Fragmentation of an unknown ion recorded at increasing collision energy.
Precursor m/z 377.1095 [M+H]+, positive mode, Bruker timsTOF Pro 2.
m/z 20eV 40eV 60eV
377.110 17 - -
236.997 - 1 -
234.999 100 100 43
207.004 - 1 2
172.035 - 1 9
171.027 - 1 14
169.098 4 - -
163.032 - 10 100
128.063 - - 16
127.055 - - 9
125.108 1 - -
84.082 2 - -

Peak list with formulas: 234.999 C12H8ClOS+; 171.027 C11H7S+. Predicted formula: C19H21ClN2O2S. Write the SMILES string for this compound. CC(=O)NC1CCN(C(=O)c2cc(C)c(-c3cccc(Cl)c3)s2)CC1.
